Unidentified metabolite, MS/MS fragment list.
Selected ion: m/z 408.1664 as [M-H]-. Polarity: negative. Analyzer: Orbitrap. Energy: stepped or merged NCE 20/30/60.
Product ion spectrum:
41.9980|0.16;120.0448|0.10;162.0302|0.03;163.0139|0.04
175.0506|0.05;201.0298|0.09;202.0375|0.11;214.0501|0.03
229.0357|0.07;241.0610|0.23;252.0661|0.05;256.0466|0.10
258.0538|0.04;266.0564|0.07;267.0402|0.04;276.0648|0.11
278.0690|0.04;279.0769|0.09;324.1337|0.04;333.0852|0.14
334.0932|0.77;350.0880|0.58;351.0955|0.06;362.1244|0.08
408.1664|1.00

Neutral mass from [M-H]-: 408.1664 + 1.0073 = 409.1737 Da.
55 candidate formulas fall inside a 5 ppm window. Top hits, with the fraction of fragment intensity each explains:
C19H25F2N5OS -2.7 ppm, 91%
C21H23N5O4 -3.2 ppm, 98%
C12H25FN9O4P -3.5 ppm, 85%
Top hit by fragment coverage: C21H23N5O4 [-3.2 ppm, RDBE 13]
Observed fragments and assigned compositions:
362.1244 C19H16N5O3-, loss of ethanol (C2H6O)
351.0955 C17H13N5O4-, loss of C4H9
350.0880 C17H12N5O4-, loss of C4H10
334.0932 C17H12N5O3-, loss of C4H10O
252.0661 C15H10NO3-, loss of C6H12N4O
120.0448 C7H6NO-, loss of C14H16N4O3
41.9980 CNO-, loss of C20H22N4O3; cyanate
Interpreted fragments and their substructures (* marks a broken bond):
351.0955 *Oc1cc(Nc2nc(=O)[nH]nc2C)c(O*)cc1NC(=O)c1ccccc1
350.0880 *Oc1cc(Nc2nc(=O)[nH]nc2C)c(O*)cc1NC(=O)c1ccccc1
120.0448 *NC(=O)c1ccccc1
So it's CCOc1cc(Nc2nc(=O)[nH]nc2C)c(OCC)cc1NC(=O)c1ccccc1, which fits C21H23N5O4.
